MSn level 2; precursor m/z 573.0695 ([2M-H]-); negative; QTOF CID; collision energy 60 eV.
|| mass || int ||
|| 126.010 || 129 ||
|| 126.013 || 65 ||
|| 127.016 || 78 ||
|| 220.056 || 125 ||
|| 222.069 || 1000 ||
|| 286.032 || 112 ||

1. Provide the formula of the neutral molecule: C12H14ClNO3S
2. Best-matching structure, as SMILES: O=C(CC1CCS(=O)(=O)C1)Nc1cccc(Cl)c1
3. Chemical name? N-(3-chlorophenyl)-2-(1,1-dioxo-1lambda6-thiolan-3-yl)acetamide
